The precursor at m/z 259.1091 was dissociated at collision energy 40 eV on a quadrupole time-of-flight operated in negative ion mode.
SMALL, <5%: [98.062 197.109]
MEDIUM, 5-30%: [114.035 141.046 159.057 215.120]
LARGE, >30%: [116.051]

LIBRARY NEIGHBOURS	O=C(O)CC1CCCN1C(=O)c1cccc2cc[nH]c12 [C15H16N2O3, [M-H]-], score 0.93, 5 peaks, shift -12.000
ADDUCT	[M-H]-
CANDIDATE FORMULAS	C14H16N2O3 (+1.1 ppm), C9H19F3N2OS (-2.5 ppm), C7H13FN8O2 (+7.0 ppm), C14H19ClF2 (+7.8 ppm); 18 CHNOPSFCl formulas within 10 ppm
FORMULA	C14H16N2O3
PRECURSOR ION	C14H15N2O3-
FRAGMENTS	159.057 C9H7N2O-; 141.046 C9H5N2-; 116.051 C8H6N-
SMILES	CC(CCC(=O)O)NC(=O)c1cccc2cc[nH]c12
NAME	4-[(1H-indol-7-yl)formamido]pentanoic acid
